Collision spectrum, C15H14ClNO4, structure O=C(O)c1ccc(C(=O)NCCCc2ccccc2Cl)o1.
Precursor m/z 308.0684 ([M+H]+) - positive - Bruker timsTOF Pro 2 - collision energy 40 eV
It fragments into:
89.0387 23 C7H5+;
95.0134 51 C5H3O2+;
125.0161 999 C7H6Cl+;
138.0191 39 C6H4NO3+;
139.0037 472 C6H3O4+;
156.0295 46 C6H6NO4+
CCS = 166.2
